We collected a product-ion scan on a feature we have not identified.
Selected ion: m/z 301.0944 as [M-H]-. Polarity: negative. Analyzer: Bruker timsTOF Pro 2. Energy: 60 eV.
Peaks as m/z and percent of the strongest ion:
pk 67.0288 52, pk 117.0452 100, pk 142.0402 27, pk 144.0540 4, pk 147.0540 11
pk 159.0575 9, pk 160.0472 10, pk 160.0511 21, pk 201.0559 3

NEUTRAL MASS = 302.1015
FORMULA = C14H14N4O4
SMILES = O=C(NC1CCOC1C(=O)O)c1cc(-n2cccn2)ccn1
